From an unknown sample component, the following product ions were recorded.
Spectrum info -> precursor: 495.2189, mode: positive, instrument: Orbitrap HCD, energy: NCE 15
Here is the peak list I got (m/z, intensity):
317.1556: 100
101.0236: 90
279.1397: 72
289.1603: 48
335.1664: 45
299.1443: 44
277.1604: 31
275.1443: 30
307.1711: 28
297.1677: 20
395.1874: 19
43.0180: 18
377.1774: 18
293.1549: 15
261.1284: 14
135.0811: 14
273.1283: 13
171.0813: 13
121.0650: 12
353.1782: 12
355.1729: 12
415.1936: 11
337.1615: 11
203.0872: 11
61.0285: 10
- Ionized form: [M+H]+
- What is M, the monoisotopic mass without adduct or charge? 494.2116
- Which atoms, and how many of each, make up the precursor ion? C26H33F2O7+
- MS2 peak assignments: 335.1664 C16H25F2O5+; 317.1556 C16H23F2O4+; 299.1443 C19H20FO2+; 289.1603 C18H22FO2+; 101.0236 C4H5O3+
- Annotation, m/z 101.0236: C4H5O3+
- Which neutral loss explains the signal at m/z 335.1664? C10H8O2
- Molecular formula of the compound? C26H32F2O7
- Rings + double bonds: 10
- Functional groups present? ester, ketone, alcohol, steroid-type tetracycle
- Assigned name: Diflorasone diacetate
- What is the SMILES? CC(=O)OCC(=O)C1(OC(C)=O)C(C)CC2C3CC(F)C4=CC(=O)C=CC4(C)C3(F)C(O)CC21C
